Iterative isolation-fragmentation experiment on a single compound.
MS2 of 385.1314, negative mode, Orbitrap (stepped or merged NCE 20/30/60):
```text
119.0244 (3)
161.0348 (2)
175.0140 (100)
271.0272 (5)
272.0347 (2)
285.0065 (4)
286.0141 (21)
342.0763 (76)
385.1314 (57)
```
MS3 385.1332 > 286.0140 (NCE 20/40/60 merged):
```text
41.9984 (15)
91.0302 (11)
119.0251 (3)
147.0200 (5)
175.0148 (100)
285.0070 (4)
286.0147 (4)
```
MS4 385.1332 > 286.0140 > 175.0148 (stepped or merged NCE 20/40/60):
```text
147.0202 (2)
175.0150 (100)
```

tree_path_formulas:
C21H22ClN2O3- -(C7H15)-> C14H7ClN2O3-
Adduct	[M-H]-
Formula	C21H23ClN2O3
Smiles	CCCN1C(=O)C(C)(C)COc2ccc(NC(=O)c3ccc(Cl)cc3)cc21
